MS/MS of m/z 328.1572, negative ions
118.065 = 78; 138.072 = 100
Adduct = [M-H]-
Formula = C17H20FN5O
Precursor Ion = C17H19FN5O-
Groups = amide, aniline nitrogen, benzene ring, pyrrolidine, pyrimidine, aryl fluoride
Smiles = CN(C)c1ccc(C(=O)Nc2cncnc2N2CCCC2)c(F)c1
Instrument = Bruker timsTOF Pro 2
Collision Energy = 40 eV
Ccs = 185.0
